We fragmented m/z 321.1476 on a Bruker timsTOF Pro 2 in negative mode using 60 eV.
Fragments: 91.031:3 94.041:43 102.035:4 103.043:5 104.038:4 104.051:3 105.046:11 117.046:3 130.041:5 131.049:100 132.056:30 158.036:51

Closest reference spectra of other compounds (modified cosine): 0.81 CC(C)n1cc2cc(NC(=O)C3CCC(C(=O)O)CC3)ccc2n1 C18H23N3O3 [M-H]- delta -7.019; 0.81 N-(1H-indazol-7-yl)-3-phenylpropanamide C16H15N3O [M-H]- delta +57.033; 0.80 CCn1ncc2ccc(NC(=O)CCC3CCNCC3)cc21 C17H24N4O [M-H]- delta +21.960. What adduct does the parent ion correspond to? [M-H]-. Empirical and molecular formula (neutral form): C17H18N6O. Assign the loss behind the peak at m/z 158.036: C9H13N3. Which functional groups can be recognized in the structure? amide, benzene ring, piperidine, pyrazole. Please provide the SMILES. O=C(Nc1ccc2[nH]ncc2c1)C1CCN(c2cnccn2)CC1.
